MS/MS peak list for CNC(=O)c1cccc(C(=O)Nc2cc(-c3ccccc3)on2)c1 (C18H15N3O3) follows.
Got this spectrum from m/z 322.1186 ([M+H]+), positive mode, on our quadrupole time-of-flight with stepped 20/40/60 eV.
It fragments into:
dominant, above 30% of base peak: 106.066; 162.056; 291.077; 322.119
intermediate, 5-30%: 75.023; 103.018; 105.034; 134.061
CCS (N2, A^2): 182.3
